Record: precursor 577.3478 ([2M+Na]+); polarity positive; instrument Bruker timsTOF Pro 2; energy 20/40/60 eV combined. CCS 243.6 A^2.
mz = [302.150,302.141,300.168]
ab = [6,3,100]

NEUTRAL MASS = 277.1790
FORMULA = C15H23N3O2
PRECURSOR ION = C30H46N6NaO4+
FRAGMENTS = 300.168 C15H23N3NaO2+
